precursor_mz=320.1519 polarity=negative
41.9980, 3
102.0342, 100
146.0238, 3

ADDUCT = [M-H]-
NEUTRAL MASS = 321.1590
FORMULA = C18H19N5O
FRAGMENTS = 41.9980 CNO-
SMILES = N#Cc1ccc(C(=O)NCC2CCN(c3ncccn3)CC2)cc1
INSTRUMENT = Orbitrap ID-X
COLLISION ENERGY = NCE 60
